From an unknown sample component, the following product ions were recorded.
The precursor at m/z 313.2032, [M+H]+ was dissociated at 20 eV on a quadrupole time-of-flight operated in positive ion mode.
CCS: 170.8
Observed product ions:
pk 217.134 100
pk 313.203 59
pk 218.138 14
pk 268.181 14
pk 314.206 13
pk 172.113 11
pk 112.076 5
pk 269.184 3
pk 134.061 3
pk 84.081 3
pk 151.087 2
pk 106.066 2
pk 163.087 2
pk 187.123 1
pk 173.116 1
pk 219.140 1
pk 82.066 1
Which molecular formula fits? C18H24N4O. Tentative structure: C(N)(=O)C(c1ccccc1)N1CCCC1Cn1nc(C)cc1C.
